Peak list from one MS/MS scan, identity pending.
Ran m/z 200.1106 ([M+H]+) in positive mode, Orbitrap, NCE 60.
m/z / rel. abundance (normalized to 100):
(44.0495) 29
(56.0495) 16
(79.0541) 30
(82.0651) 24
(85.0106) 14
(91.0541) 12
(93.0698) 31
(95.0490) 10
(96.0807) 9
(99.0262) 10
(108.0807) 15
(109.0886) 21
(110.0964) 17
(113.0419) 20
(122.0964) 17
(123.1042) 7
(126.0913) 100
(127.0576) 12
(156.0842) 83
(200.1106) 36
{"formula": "C10H17NOS", "smiles": "CC1OC2(CS1)CN1CCC2CC1", "name": "Cevimeline"}
